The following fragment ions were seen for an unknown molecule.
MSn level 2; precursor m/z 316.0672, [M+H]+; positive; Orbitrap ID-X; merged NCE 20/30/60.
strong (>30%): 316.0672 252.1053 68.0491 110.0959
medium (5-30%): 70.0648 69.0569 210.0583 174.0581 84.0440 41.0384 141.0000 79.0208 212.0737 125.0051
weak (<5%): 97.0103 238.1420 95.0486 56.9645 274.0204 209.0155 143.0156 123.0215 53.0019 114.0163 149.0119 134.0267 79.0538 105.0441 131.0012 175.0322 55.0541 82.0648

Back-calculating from [M+H]+, 316.0672 - 1.0073 yields a neutral mass of 315.0599 Da.
28 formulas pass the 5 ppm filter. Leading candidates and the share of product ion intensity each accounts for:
C13H17NO4S2 +0.1 ppm, 93%
C11H11F2N5O2S -0.7 ppm, 96%
C12H15FN3O2PS -2.3 ppm, 95%
C8H18ClN5O2S2 +2.8 ppm, 90%
Equal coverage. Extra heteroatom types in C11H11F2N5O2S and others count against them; C13H17NO4S2 stands (+0.1 ppm, RDBE 6).
Observed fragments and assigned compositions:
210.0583 C10H12NO2S+, loss of C3H6O2S
174.0581 C7H12NO2S+, loss of C6H6O2S
70.0648 C4H8N+, loss of C9H10O4S2; pyrrolinium (proline/pyrrolidine immonium)
69.0569 C4H7N+, loss of C9H11O4S2
68.0491 C4H6N+, loss of C9H12O4S2
Substructure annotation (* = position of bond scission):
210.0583 *N1CCC(S(=O)(=O)c2ccccc2)C1
174.0581 *C1CCN(S(=O)(=O)C2CC2)C1
70.0648 *C1CCN(*)C1
69.0569 *C1CCN(*)C1
Best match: c1ccc(S(=O)(=O)C2CCN(S(=O)(=O)C3CC3)C2)cc1 [C13H17NO4S2]
Stereo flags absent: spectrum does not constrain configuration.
